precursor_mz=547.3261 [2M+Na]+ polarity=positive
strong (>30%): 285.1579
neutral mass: 262.1681
formula: C15H22N2O2
precursor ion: C30H44N4NaO4+
fragments: 285.1579 C15H22N2NaO2+
instrument: Bruker timsTOF Pro 2
collision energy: 60 eV
ccs: 251.2
